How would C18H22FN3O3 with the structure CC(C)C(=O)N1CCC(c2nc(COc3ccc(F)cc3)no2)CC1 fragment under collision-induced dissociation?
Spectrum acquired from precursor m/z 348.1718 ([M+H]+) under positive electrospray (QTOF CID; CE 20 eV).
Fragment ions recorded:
strong (>30%): 348.1727 278.1308 112.0762
medium (5-30%): 167.0623 150.0355
weak (<5%): 84.0808
CCS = 174.6
